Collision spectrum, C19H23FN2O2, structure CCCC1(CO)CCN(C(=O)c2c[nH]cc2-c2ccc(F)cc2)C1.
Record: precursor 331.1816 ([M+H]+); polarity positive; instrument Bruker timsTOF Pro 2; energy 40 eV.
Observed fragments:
30-100% | 188.0511
5-30% | 126.1282 / 133.0452 / 144.1387 / 160.0564
0-5% | 109.1016
